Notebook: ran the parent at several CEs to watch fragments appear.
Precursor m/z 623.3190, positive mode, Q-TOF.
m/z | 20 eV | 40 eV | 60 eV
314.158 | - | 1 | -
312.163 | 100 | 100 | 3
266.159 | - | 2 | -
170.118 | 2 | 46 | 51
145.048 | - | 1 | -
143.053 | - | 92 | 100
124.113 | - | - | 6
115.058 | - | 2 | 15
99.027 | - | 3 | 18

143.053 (C7H11OS+) becomes the base peak at high energy, while 312.163 (C16H26NO3S+) holds that role at low energy.
Adduct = [2M+H]+
Fragments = 312.163 C16H26NO3S+; 170.118 C9H16NO2+; 143.053 C7H11OS+; 115.058 C6H11S+; 99.027 C5H7S+
Formula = C16H25NO3S
Smiles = O=C(O)C1CC2CCCCC2N1C(=O)CC1CCSCC1
